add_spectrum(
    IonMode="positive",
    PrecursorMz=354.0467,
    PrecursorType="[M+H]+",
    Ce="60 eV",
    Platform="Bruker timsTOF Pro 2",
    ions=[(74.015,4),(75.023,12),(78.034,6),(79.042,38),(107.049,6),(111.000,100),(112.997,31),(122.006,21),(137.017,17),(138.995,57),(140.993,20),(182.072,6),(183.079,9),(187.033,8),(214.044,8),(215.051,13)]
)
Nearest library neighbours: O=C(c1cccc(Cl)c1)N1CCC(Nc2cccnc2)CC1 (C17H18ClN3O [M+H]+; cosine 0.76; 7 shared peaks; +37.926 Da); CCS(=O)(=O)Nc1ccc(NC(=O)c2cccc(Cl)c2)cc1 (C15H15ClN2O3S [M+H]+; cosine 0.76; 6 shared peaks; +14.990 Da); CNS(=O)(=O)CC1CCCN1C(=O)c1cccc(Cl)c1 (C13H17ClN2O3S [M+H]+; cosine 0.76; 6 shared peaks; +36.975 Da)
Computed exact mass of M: 353.0390
Formulas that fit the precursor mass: C18H12ClN3OS (+1.3 ppm), C9H21Cl2N3O3S2 (-2.0 ppm), C19H7N5OS (+6.5 ppm), C14H16N3O2PS2 (-7.7 ppm); 123 CHNOPSFCl formulas within 10 ppm
What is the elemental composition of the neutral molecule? C18H12ClN3OS
Best-matching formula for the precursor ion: C18H13ClN3OS+
Assign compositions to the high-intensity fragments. 214.044 C11H8N3S+, 138.995 C7H4ClO+, 111.000 C6H4Cl+, 107.049 C7H7O+, 75.023 C6H3+, 74.015 C6H2+
Hydrogen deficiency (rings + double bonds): 14
Structure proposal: O=C(Nc1c(-c2cccs2)nc2ccccn12)c1ccc(Cl)cc1
